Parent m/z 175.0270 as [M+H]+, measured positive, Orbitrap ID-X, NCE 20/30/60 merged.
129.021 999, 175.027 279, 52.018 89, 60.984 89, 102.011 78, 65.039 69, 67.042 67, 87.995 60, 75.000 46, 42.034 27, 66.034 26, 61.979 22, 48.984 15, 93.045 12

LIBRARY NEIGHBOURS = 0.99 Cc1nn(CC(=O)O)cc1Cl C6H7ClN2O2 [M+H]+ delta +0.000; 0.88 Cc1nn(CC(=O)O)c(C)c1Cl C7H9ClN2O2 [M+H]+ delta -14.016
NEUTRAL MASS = 174.0196
FORMULA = C6H7ClN2O2
FRAGMENTS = 129.021 C5H6ClN2+
NEUTRAL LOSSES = CH2O2 (formic acid (or H2O + CO)) to 129.021
SMILES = Cc1c(Cl)cnn1CC(=O)O
